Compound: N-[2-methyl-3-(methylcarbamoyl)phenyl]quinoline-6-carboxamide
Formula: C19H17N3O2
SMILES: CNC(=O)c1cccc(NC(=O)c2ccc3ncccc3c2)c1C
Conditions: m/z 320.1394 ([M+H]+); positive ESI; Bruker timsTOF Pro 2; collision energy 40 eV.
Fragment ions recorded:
s [30-100%]: m/z 128.0498 156.0451
m [5-30%]: m/z 130.0648 160.0396 261.1022 289.0968
w [0-5%]: m/z 104.0497 132.0450 245.1072 263.1160 271.0864
